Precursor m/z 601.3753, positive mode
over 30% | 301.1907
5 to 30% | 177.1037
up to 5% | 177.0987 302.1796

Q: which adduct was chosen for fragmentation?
[2M+H]+
Monoisotopic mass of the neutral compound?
300.1838
Give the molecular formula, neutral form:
C18H24N2O2
Elemental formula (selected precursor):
C36H49N4O4+
Unsaturation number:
8
Molecular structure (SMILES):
O=C(CC1CCCCC1)Nc1cccc(NC(=O)C2CC2)c1
Name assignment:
N-[3-(2-cyclohexylacetamido)phenyl]cyclopropanecarboxamide
Instrument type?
Bruker timsTOF Pro 2
Which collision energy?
40 eV
Collision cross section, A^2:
253.5
